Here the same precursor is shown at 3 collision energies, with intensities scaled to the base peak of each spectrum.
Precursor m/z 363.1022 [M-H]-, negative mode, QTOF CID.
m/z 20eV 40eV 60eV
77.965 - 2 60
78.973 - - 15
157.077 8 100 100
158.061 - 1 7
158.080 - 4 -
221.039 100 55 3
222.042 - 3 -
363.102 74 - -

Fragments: 221.039 C10H9N2O2S-; 78.973 HNO2S-; 77.965 NO2S-
Formula: C17H20N2O5S
Smiles: Cc1ccc2cccnc2c1S(=O)(=O)NCC1(C(=O)O)CCOCC1
